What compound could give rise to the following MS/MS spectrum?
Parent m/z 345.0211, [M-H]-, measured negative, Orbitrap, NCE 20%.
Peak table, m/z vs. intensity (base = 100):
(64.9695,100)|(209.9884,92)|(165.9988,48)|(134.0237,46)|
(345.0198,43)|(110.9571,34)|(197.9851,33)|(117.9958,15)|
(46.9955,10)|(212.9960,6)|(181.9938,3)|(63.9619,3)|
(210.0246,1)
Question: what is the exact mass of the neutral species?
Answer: 346.0293
Question: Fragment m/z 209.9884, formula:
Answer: C5H8NO4S2-
Question: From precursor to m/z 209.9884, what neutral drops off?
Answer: C7H5NO2
Question: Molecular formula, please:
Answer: C12H14N2O6S2
Question: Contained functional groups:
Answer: carboxylic acid, sulfonamide, thioether, benzene ring
Question: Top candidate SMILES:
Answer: C(CC(NS(=O)(=O)c1ccc2[nH]c(=O)oc2c1)C(=O)O)SC
